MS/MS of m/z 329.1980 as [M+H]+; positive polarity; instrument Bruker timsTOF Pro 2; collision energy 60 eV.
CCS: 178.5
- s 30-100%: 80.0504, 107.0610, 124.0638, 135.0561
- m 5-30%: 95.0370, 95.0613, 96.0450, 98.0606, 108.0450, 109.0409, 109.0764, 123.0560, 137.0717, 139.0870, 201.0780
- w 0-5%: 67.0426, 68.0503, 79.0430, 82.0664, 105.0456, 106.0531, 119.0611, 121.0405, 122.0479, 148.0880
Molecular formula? C18H24N4O2
Top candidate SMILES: CCC(C)n1ncc(C(=O)N(C)c2ccc(OC)nc2)c1C1CC1
What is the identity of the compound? 1-(butan-2-yl)-5-cyclopropyl-N-(6-methoxypyridin-3-yl)-N-methyl-1H-pyrazole-4-carboxamide
